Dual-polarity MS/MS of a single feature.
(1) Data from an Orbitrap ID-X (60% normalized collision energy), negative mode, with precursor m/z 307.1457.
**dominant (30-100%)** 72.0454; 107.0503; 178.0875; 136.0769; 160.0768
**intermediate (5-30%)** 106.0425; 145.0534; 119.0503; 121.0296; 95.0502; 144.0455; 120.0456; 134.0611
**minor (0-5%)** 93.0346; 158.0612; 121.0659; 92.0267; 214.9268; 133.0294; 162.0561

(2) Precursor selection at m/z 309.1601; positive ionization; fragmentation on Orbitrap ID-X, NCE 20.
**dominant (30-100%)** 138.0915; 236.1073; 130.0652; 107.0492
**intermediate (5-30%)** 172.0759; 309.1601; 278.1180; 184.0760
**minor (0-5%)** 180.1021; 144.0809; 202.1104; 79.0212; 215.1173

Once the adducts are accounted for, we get 308.1530 from 307.1457 as [M-H]-, 308.1528 from 309.1601 as [M+H]+.
Molecular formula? C19H20N2O2
Which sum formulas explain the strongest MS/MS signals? from the [M-H]- precursor, 178.0875 C10H12NO2-, 160.0768 C10H10NO-, 136.0769 C8H10NO-, 107.0503 C7H7O-, 72.0454 C3H6NO-
Structure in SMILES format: CN(Cc1cccc(O)c1)C(=O)CCc1c[nH]c2ccccc12
